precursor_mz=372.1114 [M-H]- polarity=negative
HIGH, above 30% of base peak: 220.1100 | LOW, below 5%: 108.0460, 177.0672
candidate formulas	C17H22ClF2N3S (-1.1 ppm), C19H20ClN3O3 (-1.7 ppm), C15H15F4N5O2 (+6.7 ppm), C18H14F3N5O (+9.7 ppm); 99 CHNOPSFCl formulas within 10 ppm
formula	C19H20ClN3O3
groups	amide, benzene ring, pyridine, piperazine, aryl chloride
smiles	N1(C(=O)c2c[nH]c(C)cc2=O)CCN(C(=O)Cc2cccc(Cl)c2)CC1
name	5-{4-[2-(3-chlorophenyl)acetyl]piperazine-1-carbonyl}-2-methyl-1,4-dihydropyridin-4-one
instrument	Bruker timsTOF Pro 2
collision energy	40 eV
ccs	195.6
